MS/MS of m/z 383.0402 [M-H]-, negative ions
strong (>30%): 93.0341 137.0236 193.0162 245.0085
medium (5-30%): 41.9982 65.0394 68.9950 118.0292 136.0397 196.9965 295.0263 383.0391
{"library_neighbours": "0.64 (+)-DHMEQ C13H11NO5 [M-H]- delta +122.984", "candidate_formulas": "C11H7F3N10OS (-0.6 ppm), C19H12O9 (-1.7 ppm), C22H10FN2O2P (+2.8 ppm), C17H12ClF3N2O3 (-3.6 ppm), C18H10F2N4O2S (-4.6 ppm); 109 CHNOPSFCl formulas within 5 ppm", "formula": "C17H12ClF3N2O3", "smiles": "C1(c2ccc(Cl)cc2)=NN(C(=O)c2ccccc2O)C(O)(C(F)(F)F)C1", "instrument": "Orbitrap ID-X, MSn scans merged into one pseudo-MS2", "collision_energy": "merged NCE 20/30/40/60"}
